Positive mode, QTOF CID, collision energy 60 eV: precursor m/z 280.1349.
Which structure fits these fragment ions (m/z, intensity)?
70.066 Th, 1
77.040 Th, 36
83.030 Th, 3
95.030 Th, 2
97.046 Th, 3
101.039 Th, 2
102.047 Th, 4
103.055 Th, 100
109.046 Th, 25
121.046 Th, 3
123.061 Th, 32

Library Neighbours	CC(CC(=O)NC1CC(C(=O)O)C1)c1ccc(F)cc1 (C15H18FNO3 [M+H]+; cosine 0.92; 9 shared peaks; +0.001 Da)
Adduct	[M+H]+
Neutral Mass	279.1271
Candidate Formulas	C15H18FNO3 (+2.0 ppm), C12H23Cl2N3 (+2.6 ppm), C10H22ClN5S (-2.9 ppm), C15H21NO2S (-6.0 ppm); 17 CHNOPSFCl formulas within 10 ppm
Formula	C15H18FNO3
Smiles	CC(CC(=O)N(CC(=O)O)C1CC1)c1ccccc1F
Name	2-[N-cyclopropyl-3-(2-fluorophenyl)butanamido]acetic acid
